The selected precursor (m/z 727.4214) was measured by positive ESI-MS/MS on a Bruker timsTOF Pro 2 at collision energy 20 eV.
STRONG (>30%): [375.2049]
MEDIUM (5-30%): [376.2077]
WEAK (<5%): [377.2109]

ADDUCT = [2M+Na]+
NEUTRAL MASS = 352.2151
FORMULA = C22H28N2O2
FRAGMENTS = 375.2049 C22H28N2NaO2+
